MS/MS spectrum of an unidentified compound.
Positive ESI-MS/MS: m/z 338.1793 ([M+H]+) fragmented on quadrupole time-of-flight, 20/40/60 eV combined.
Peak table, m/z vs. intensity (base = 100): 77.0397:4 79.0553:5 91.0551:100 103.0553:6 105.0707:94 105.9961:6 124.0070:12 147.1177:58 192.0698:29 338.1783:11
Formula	C18H27NO3S
Smiles	CC(NC(=O)CS(=O)(=O)C1CCCC1)C(C)(C)c1ccccc1
